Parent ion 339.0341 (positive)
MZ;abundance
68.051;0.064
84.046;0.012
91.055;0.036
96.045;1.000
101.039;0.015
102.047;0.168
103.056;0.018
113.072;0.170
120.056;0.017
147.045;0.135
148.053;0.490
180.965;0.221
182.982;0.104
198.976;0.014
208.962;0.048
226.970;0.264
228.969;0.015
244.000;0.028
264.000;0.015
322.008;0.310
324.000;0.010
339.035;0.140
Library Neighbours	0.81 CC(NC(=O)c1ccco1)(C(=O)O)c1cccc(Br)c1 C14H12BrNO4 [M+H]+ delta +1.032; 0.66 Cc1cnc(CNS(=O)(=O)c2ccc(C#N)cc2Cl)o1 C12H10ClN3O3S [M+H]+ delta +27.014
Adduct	[M+H]+
Formula	C14H15BrN2O3
Rdbe	8
Groups	carboxylic acid, secondary amine, benzene ring, aryl bromide
Name	2-(3-bromophenyl)-2-{[(3-methyl-1,2-oxazol-4-yl)methyl]amino}propanoic acid
Smiles	Cc1nocc1CNC(C)(C(=O)O)c1cccc(Br)c1
Instrument	Bruker timsTOF Pro 2
Collision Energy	20/40/60 eV combined
Ccs	171.2
